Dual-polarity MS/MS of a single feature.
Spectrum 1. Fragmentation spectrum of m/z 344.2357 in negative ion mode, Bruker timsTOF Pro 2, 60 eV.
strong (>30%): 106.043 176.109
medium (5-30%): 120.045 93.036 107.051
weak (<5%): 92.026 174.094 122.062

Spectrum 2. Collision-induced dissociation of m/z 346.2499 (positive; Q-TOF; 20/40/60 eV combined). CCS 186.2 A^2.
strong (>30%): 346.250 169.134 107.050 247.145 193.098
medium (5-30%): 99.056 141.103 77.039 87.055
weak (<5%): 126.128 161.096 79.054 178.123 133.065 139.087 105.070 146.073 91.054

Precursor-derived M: 345.2430 from 344.2357 as [M-H]-, 345.2426 from 346.2499 as [M+H]+.
1. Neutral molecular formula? C20H31N3O2
2. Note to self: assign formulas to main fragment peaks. from the [M-H]- precursor, 176.109 C11H14NO-; 120.045 C7H6NO-; 107.051 C7H7O-; 93.036 C6H5O-
3. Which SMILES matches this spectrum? CC1CCCCN1CCNC(=O)N(Cc1cccc(O)c1)CC1CC1
